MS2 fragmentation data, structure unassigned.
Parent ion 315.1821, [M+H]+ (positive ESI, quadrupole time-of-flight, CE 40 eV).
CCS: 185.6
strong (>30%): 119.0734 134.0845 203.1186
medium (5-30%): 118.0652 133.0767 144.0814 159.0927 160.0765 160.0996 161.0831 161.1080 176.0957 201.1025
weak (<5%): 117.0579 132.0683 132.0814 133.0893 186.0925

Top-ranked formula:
C17H22N4O2
Identify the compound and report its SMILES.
CC(=O)N1CCc2cc(NC(C)c3nc(C(C)C)no3)ccc21
